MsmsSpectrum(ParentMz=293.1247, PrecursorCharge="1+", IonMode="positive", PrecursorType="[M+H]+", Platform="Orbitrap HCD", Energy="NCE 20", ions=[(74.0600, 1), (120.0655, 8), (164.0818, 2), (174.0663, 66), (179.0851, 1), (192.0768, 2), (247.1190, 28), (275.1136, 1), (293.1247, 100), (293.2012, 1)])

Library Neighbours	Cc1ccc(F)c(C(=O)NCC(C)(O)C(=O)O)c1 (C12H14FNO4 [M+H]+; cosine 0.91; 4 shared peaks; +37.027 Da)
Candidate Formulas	C13H16N4O4 (+0.9 ppm), C11H18F2N4OS (+1.7 ppm), C10H17FN4O5 (-3.0 ppm), C14H12N8 (-3.7 ppm); 13 CHNOPSFCl formulas within 5 ppm
Formula	C13H16N4O4
Smiles	Cc1cc2ncc(C(=O)NCC(C)(O)C(=O)O)c(C)n2n1
